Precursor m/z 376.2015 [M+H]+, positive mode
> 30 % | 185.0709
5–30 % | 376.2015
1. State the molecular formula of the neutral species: C23H25N3O2
2. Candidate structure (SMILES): Cc1ccn(-c2ccc(C(=O)N3CCC(COc4ccccc4)CC3)cc2)n1
3. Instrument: Orbitrap ID-X
4. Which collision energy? NCE 20
